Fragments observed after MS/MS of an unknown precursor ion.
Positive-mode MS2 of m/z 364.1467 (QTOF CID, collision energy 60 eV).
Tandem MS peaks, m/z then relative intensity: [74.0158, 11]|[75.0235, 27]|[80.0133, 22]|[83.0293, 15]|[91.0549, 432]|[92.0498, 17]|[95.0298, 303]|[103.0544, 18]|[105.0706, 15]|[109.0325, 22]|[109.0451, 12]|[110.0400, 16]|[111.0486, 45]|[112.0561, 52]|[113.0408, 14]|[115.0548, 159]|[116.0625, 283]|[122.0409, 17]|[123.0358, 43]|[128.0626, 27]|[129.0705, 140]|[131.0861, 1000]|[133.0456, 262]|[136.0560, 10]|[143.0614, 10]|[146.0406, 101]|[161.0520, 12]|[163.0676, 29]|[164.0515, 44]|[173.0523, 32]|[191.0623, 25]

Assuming [M+H]+, what neutral mass results? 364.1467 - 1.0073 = 363.1394 Da.
Taking C21H18FN3O2 from the 83 candidates at 10 ppm (+3.1 ppm error, RDBE 14).
Fragment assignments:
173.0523 C10H6FN2+, loss of C11H13NO2
115.0548 C9H7+, loss of C12H12FN3O2
95.0298 C6H4F+, loss of C15H15N3O2
Give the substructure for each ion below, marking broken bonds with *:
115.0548 *c1ccc2c(c1)CCC2*
95.0298 *c1ccc(F)cc1
Structure: Cc1ccc2c(c1)CCC2NC(=O)c1ccc(=O)n(-c2ccc(F)cc2)n1 (C21H18FN3O2).
